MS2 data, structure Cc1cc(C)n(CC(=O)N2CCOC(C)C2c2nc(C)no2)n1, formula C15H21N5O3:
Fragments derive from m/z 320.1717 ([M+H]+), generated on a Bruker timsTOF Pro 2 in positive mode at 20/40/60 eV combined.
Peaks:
strong (>30%): 109.0766 320.1726
medium (5-30%): 137.0715 236.1401
weak (<5%): 68.0507 79.0551 80.0505 82.0661 112.0762 155.0821 180.1138 196.1086
